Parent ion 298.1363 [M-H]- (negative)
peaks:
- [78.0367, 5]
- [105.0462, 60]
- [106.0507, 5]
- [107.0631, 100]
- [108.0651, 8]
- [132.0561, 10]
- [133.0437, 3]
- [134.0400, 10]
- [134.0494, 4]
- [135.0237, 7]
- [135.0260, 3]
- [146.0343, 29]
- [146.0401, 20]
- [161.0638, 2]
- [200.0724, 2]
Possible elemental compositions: C17H18FN3O (+0.6 ppm), C19H22ClN (-1.7 ppm), C20H17N3 (+4.4 ppm), C10H15F2N9 (+5.8 ppm), C10H23FN3O4P (+8.5 ppm); 26 CHNOPSFCl formulas within 10 ppm
Anyone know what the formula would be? C17H18FN3O
Annotate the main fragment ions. 146.0401 C9H5FN-; 146.0343 C7H4N3O-; 134.0494 C7H6N2O-; 134.0400 C8H5FN-; 133.0437 C9H6F-; 132.0561 C7H6N3-; 105.0462 C6H5N2-
Predicted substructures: amide, benzene ring, pyrazole, aryl fluoride
Molecular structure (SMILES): O=C(NC1(Cc2ccc(F)cc2)CC1)c1n[nH]c2c1CCC2
Which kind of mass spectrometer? Bruker timsTOF Pro 2
Energy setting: 60 eV
Collision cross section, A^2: 176.8
